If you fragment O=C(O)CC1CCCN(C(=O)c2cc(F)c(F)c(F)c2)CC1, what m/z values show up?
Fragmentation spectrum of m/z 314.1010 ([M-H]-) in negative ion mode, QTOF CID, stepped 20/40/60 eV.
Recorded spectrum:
- large [>30%]: 111.004 [C6HF2-], 131.012 [C6H2F3-], 270.112 [C14H15F3NO-], 314.100 [C15H15F3NO3-]
CCS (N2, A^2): 190.6
